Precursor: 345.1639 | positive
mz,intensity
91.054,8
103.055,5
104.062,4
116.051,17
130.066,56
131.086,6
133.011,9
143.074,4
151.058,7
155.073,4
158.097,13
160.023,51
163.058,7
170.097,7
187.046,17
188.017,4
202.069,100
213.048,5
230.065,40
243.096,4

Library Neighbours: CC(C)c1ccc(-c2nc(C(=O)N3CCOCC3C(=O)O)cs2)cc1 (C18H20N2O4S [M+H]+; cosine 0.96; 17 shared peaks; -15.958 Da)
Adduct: [M+H]+
Formula: C19H24N2O2S
Fragments: 230.065 C13H12NOS+; 202.069 C12H12NS+; 160.023 C9H6NS+
Diagnostic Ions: 91.054 = benzyl/tropylium
Groups: amide, alcohol, benzene ring, thiazole
Name: N-{[1-(hydroxymethyl)cyclopropyl]methyl}-N-methyl-2-[4-(propan-2-yl)phenyl]-1,3-thiazole-4-carboxamide
Smiles: CC(C)c1ccc(-c2nc(C(=O)N(C)CC3(CO)CC3)cs2)cc1
Instrument: Bruker timsTOF Pro 2
Collision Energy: 60 eV
Ccs: 188.1
